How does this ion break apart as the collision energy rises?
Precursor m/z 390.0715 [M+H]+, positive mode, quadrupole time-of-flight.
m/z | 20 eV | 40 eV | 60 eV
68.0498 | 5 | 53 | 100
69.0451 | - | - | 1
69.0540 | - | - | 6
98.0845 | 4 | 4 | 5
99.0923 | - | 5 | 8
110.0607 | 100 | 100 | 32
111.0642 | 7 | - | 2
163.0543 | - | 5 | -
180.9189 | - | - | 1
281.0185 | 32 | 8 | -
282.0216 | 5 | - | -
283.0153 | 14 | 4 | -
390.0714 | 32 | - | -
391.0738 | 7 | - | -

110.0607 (C6H8NO+) dominates at low energy and 68.0498 (C4H6N+) at high energy.
Chemical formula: C15H20ClN3O3S2. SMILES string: Cc1noc(C)c1CN1CCCN(S(=O)(=O)c2ccc(Cl)s2)CC1.
